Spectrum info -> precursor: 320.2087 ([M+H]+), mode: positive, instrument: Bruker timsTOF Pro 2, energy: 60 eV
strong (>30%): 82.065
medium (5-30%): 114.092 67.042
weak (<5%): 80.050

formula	C16H25N5O2
smiles	C1CCN(c2cccnn2)CCN1C(=O)C1CC(OC)CN1C
